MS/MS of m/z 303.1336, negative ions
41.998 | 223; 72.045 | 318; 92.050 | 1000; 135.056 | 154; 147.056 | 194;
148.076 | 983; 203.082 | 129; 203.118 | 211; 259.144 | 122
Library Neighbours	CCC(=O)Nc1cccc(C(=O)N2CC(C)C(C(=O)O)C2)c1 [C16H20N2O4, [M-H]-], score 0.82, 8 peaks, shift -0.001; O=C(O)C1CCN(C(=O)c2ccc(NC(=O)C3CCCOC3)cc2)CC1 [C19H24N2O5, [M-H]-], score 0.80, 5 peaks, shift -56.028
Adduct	[M-H]-
Candidate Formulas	C16H23ClF2O (+1.1 ppm), C11H21ClN6O2 (-1.9 ppm), C13H24ClF3O2 (-2.7 ppm), C16H20N2O4 (-4.7 ppm); 16 CHNOPSFCl formulas within 5 ppm
Formula	C16H20N2O4
Diagnostic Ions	41.998 = cyanate
Groups	carboxylic acid; amide; benzene ring; piperidine
Smiles	c1ccc(C(=O)N2CCCC(C(=O)O)C2)cc1NC(=O)CC
Instrument	Orbitrap ID-X
Collision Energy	NCE 60
